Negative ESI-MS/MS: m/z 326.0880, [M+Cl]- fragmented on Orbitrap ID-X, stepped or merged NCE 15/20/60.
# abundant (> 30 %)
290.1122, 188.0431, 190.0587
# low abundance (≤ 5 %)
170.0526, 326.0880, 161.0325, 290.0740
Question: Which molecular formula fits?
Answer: C12H16F3N3O2
Question: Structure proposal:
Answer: n1[nH]c2c(c1C(F)(F)F)CCN(C(=O)OC(C)(C)C)C2
